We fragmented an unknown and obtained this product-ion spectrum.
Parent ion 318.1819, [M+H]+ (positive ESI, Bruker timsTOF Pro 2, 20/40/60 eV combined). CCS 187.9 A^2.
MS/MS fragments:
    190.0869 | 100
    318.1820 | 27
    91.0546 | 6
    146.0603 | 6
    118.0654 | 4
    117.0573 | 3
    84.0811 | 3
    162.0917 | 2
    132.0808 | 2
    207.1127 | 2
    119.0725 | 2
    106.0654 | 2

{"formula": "C17H23N3O3", "groups": "amide; lactam; aniline nitrogen; benzene ring; morpholine", "smiles": "O=C(NC1CCCCNC1=O)c1ccc(N2CCOCC2)cc1"}
